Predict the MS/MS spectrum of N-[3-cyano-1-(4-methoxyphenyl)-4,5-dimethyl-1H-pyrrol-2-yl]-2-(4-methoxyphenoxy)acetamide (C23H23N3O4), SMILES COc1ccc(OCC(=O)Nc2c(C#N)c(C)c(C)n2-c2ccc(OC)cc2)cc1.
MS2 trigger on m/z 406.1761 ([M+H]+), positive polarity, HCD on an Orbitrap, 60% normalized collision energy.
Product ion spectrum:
79.054/29(C6H7+) 95.049/55(C6H7O+) 109.064/91(C7H9O+) 121.064/100(C8H9O+) 122.060/93(C7H8NO+) 125.059/44(C7H9O2+) 135.055/36 137.059/30(C8H9O2+) 211.086/33(C13H11N2O+) 226.110/39(C14H14N2O+) 240.113/39(C14H14N3O+) 282.124/30(C16H16N3O2+)
